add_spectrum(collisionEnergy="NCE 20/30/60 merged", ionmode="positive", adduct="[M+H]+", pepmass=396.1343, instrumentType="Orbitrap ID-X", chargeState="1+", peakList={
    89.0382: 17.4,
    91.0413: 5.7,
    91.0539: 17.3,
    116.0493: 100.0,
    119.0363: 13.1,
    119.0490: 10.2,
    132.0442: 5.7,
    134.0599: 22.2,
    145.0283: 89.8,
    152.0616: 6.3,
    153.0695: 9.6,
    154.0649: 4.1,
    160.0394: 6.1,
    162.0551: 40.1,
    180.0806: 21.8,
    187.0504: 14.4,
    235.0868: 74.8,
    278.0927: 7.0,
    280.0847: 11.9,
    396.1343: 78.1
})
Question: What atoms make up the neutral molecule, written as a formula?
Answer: C24H17N3O3
Question: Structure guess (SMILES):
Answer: N#Cc1ccccc1COc1ccc(C=NNC(=O)c2cc3ccccc3o2)cc1
